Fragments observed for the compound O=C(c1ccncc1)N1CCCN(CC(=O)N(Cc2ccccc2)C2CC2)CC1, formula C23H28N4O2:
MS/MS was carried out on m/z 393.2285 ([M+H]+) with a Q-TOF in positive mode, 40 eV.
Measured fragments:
<pre>
- MZ=91.0549|INT=2
- MZ=106.0293|INT=5
- MZ=163.0875|INT=9
- MZ=175.0873|INT=100
- MZ=218.1288|INT=15
</pre>
